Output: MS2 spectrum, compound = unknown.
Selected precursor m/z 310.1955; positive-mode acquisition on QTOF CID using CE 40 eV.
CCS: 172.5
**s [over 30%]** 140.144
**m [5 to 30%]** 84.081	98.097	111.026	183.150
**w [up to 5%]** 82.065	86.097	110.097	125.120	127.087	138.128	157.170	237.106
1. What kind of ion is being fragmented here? [M+H]+
2. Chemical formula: C16H27N3OS
3. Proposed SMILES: CC(C)CN1CCC(NC(=O)NCCc2ccsc2)CC1
